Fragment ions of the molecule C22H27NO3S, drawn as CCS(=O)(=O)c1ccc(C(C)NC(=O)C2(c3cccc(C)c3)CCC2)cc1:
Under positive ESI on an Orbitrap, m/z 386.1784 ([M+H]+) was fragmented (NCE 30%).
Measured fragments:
mass <- c(131.085, 145.101, 190.123, 121.065, 197.063, 173.096, 172.112, 144.081, 117.070, 386.178, 162.091)
i <- c(100, 55, 42, 35, 31, 27, 9, 5, 3, 3, 2)
label <- c("C10H11+", "C11H13+", "C12H16NO+", NA, "C10H13O2S+", "C12H13O+", "C12H14N+", "C10H10N+", "C9H9+", "C22H28NO3S+", "C10H12NO+")
